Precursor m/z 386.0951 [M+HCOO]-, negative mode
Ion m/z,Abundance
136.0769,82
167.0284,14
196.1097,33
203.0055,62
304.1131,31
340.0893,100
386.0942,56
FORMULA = C15H20ClN3O2S
FRAGMENTS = 340.0893 C15H19ClN3O2S-; 203.0055 C7H8ClN2OS-; 136.0769 C8H10NO-
GROUPS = lactam; urea; thiophene; aryl chloride
SMILES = O=C1CC2(NC(=O)NCCc3ccc(Cl)s3)CCCCC2N1
NAME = rac-1-[(3aR,7aS)-2-oxo-octahydro-1H-indol-3a-yl]-3-[2-(5-chlorothiophen-2-yl)ethyl]urea
INSTRUMENT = Bruker timsTOF Pro 2
COLLISION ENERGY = 20 eV
CCS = 190.9
